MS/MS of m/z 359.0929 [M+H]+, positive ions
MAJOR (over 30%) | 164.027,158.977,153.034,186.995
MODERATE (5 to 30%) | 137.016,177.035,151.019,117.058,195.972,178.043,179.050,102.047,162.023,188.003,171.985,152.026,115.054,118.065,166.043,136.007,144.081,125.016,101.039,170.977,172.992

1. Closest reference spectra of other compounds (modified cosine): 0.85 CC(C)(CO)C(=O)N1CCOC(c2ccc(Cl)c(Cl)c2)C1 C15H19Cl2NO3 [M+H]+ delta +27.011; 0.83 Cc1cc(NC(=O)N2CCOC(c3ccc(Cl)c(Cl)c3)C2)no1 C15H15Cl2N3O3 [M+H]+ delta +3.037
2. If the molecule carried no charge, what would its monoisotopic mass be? 358.0851
3. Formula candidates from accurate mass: C16H20Cl2N2O3 (+1.5 ppm), C13H16F2N6S2 (+2.9 ppm), C12H24ClN2O4PS (-7.5 ppm), C12H10N10O4 (-8.4 ppm); 129 CHNOPSFCl formulas within 10 ppm
4. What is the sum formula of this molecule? C16H20Cl2N2O3
5. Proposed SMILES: O=C(NC1CCOCC1)N1CCOC(c2ccc(Cl)c(Cl)c2)C1
6. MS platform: Bruker timsTOF Pro 2
7. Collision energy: 60 eV
8. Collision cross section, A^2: 182.5
